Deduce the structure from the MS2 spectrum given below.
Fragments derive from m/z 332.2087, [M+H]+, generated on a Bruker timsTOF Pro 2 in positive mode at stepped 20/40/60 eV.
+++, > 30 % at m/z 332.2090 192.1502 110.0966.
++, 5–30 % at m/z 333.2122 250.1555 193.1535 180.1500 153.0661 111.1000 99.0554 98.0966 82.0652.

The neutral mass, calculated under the [M+H]+ assumption, is 332.2087 - 1.0073 = 331.2014 Da.
Exam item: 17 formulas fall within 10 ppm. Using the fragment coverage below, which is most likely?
C14H26FN5O3 -1.6 ppm, 91%
C17H25N5O2 +1.8 ppm, 95%
C12H26ClN9 +4.4 ppm, 91%
C15H24F3N5 +9.2 ppm, 91%
Formula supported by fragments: C17H25N5O2, +1.8 ppm, RDBE 8.
Main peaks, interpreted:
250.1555 C13H20N3O2+, loss of C4H6N2
192.1502 C11H18N3+, loss of C6H8N2O2
153.0661 C7H9N2O2+, loss of C10H17N3
110.0966 C7H12N+, loss of C10H14N4O2
82.0652 C5H8N+, loss of C12H18N4O2
Rough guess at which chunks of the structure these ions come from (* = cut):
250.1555 *CC1CCCCN1CCC(=O)Nc1cc(C)on1
192.1502 *CN1CCCCC1Cn1cc(C)cn1
153.0661 *CCC(=O)Nc1cc(C)on1
82.0652 *C1CCCCN1*
The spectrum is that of N-(5-methyl-1,2-oxazol-3-yl)-3-{2-[(4-methyl-1H-pyrazol-1-yl)methyl]piperidin-1-yl}propanamide, C17H25N5O2, SMILES C(CC(=O)Nc1cc(C)on1)N1CCCCC1Cn1cc(C)cn1.
Isomeric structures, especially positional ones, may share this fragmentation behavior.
